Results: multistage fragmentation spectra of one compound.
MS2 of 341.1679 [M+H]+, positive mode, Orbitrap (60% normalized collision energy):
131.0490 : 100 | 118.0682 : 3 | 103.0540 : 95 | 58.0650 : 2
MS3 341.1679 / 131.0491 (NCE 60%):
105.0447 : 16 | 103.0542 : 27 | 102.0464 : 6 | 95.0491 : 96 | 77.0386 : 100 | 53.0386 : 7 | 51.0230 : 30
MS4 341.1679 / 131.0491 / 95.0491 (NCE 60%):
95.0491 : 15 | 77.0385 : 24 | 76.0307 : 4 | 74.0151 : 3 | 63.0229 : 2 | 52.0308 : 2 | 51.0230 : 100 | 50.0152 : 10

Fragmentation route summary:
C20H25N2OS+, minus C11H18N2S gives C9H7O+, minus C3 gives C6H7O+
Formula: C20H24N2OS
Name: Cinanserin
Smiles: CN(C)CCCSc1ccccc1NC(=O)C=Cc1ccccc1
